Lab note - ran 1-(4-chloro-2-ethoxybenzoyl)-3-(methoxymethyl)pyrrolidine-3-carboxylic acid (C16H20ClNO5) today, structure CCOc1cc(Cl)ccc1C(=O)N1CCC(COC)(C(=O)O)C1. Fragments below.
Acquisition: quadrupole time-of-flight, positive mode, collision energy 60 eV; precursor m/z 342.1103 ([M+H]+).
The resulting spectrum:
m/z,int,annotation
154.9901,100,C7H4ClO2+
98.9997,55,C5H4Cl+
126.9950,36,C6H4ClO+
91.0543,27,C7H7+
120.0575,11,
165.0107,11,C9H6ClO+
72.9840,10,
102.0469,7,C8H6+
119.0497,5,C8H7O+
101.0387,5,C8H5+
137.0156,4,C8H6Cl+
Ion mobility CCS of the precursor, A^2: 177.1
